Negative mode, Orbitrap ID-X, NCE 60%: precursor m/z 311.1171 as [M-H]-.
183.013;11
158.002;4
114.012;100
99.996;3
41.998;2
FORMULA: C15H21ClN2O3
FRAGMENTS: 114.012 C5H5ClN-; 99.996 C4H3ClN-
DIAGNOSTIC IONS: 41.998 = cyanate
SMILES: Cn1cc(Cl)cc1C(=O)N1CCCC(C(C)(C)C(=O)O)C1
